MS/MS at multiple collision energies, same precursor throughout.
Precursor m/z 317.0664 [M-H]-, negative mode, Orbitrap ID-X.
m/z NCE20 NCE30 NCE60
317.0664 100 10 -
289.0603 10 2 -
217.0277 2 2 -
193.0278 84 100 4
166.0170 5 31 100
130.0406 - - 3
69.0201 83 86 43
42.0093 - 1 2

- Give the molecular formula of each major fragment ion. 193.0278 C8H6ClN4-; 69.0201 CHN4-
- what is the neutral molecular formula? C12H11ClN8O
- Canonical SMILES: O=C(CCn1cnnn1)Nc1cc(Cl)ccc1-n1cncn1
